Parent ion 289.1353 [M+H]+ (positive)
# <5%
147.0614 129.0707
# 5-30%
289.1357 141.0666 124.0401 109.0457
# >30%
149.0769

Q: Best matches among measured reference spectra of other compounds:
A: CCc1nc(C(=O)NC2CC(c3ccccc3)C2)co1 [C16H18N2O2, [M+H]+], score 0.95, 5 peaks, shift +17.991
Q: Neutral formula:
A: C16H17FN2O2
Q: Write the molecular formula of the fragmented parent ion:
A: C16H18FN2O2+
Q: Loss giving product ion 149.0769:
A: C6H8N2O2
Q: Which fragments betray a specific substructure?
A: 109.0457 = fluorobenzyl
Q: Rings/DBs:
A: 9
Q: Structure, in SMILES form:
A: CCc1nc(C(=O)NC2CC(c3ccccc3F)C2)co1
Q: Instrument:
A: Bruker timsTOF Pro 2
Q: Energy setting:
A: 20 eV
Q: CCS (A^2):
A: 253.3
